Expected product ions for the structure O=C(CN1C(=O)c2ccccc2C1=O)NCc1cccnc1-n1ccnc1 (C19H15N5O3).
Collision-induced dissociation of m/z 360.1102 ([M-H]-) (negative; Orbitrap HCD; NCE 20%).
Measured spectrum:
+++, above 30% of base peak: m/z 67.0296 / 146.0240 / 360.1094
++, 5-30%: m/z 160.0396 / 199.0616 / 292.0719
+, below 5%: m/z 41.9981 / 144.0562 / 213.0769 / 253.0719
